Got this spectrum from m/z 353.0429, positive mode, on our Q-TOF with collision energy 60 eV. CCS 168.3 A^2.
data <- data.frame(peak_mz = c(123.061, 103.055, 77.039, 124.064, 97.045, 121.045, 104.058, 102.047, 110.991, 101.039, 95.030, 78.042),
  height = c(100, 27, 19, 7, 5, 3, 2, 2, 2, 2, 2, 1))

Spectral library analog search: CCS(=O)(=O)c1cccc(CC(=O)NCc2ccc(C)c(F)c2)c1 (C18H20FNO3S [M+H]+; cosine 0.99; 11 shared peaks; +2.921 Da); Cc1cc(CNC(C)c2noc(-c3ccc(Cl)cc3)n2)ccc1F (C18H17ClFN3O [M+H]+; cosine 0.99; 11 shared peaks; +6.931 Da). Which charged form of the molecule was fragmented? [M+H]+. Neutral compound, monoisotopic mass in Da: 352.0352. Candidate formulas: C13H7F3N6OS (+0.6 ppm), C15H13FN2O3S2 (+1.3 ppm), C13H2F2N10O (-7.1 ppm), C10H17Cl2F2N2O3P (+9.8 ppm); 154 CHNOPSFCl formulas within 10 ppm. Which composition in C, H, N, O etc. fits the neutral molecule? C15H13FN2O3S2. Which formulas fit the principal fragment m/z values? 123.061 C8H8F+, 103.055 C8H7+, 97.045 C6H6F+, 77.039 C6H5+. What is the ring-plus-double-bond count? 10. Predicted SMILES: O=S(=O)(Cc1noc(-c2ccsc2)n1)Cc1ccc(F)cc1C. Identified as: 3-{[(4-fluoro-2-methylphenyl)methanesulfonyl]methyl}-5-(thiophen-3-yl)-1,2,4-oxadiazole.
